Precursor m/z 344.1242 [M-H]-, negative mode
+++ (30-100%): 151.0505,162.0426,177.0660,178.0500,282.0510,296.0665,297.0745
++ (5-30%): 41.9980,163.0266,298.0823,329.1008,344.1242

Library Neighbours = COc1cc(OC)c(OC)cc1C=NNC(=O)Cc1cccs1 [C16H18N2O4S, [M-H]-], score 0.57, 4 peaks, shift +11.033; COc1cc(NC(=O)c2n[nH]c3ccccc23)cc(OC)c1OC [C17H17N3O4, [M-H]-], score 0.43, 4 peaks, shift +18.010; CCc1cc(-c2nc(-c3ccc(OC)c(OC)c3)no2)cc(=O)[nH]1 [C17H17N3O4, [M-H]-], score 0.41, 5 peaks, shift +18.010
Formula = C17H19N3O5
Smiles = COc1cc(OC)c(OC)cc1C=NNC(=O)c1ccc(=O)n(C)c1
Instrument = Orbitrap ID-X
Collision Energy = NCE 30
